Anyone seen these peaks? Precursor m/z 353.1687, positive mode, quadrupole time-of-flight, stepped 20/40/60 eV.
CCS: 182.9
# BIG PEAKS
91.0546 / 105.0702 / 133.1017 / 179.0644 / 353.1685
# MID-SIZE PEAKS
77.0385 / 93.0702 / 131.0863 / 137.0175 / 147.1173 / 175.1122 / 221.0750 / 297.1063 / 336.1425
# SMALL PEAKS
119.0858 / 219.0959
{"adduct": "[M+H-H2O]+", "formula": "C21H26N2O2S", "precursor_ion": "C21H25N2OS+", "smiles": "N#Cc1c(NC(=O)CC23CC4CC(CC(O)(C4)C2)C3)sc2c1CCCC2"}
